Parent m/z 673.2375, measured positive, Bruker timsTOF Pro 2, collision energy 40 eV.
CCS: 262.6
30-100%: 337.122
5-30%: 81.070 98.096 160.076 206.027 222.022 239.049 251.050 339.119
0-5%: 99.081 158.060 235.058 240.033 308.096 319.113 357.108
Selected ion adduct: [2M+H]+
Molecular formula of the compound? C16H20N2O4S
Which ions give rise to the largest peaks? 337.122 C16H21N2O4S+; 308.096 C15H18NO4S+; 239.049 C10H11N2O3S+; 222.022 C10H8NO3S+; 206.027 C10H8NO2S+; 160.076 C10H10NO+; 98.096 C6H12N+; 81.070 C6H9+
Notes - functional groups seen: sulfonamide, benzene ring
SMILES: Cc1nc(-c2ccc(S(=O)(=O)NCC3CCCCO3)cc2)co1
